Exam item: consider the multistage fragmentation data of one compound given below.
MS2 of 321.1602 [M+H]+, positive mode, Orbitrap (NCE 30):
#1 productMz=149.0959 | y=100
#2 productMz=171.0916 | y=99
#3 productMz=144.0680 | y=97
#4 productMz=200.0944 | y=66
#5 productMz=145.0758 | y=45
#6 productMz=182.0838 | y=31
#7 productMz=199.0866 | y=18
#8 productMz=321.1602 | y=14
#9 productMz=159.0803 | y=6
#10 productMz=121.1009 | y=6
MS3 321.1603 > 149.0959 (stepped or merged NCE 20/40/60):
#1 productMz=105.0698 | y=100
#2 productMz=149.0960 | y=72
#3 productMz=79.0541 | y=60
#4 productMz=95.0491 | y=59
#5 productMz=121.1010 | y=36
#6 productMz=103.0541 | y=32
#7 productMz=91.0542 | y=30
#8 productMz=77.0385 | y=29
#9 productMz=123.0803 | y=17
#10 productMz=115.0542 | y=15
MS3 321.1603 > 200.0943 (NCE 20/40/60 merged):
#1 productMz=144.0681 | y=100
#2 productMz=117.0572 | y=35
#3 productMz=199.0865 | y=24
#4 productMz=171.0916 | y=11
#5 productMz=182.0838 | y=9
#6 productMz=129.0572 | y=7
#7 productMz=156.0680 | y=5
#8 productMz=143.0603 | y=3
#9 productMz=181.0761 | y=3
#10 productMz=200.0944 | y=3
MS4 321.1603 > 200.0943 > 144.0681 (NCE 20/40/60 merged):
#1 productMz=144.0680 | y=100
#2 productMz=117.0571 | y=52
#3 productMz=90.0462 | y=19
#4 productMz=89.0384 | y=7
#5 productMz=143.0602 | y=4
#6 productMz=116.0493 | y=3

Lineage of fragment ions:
C20H21N2O2+ -(C10H8N2O)-> C10H13O+
C20H21N2O2+ -(C8H9O)-> C12H12N2O+ -(C3H4O)-> C9H8N2+
1. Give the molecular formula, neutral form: C20H20N2O2
2. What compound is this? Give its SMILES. Cc1ccc(OC(C)C(=O)Nc2cccc3cccnc23)c(C)c1
